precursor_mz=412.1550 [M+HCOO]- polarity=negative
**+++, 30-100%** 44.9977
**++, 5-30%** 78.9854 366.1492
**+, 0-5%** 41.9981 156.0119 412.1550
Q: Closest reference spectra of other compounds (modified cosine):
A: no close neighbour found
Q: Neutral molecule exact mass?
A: 367.1566
Q: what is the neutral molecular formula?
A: C17H25N3O4S
Q: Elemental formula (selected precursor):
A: C18H26N3O6S-
Q: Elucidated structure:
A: CC(C)CNC(=O)C1CCN(C(=O)c2ccc(S(C)(=O)=O)nc2)CC1
Q: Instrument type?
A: Orbitrap ID-X
Q: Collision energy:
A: NCE 15/20/60 merged
